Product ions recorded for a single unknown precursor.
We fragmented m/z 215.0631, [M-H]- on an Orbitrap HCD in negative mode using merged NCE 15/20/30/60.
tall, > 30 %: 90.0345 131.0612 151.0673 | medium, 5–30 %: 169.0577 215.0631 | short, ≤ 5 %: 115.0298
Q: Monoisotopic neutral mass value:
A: 216.0710
Q: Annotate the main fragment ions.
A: 169.0577 C8H7F2N2-, 151.0673 C8H8FN2-, 131.0612 C8H7N2-, 115.0298 C7H3N2-, 90.0345 C6H4N-
Q: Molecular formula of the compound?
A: C9H10F2N2O2
Q: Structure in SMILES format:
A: O=C(O)Cn1nc(C(F)F)c2c1CCC2
